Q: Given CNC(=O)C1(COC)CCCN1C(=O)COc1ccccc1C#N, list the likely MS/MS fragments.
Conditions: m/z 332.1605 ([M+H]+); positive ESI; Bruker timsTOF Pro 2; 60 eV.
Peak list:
132.0451   513 C8H6NO+
124.0763   944 C7H10NO+
114.0919   785 C6H12NO+
104.0501   563 C7H6N+
102.0344   999 C7H4N+
96.0814   724 C6H10N+
82.0660   614 C5H8N+
77.0395   388 C6H5+
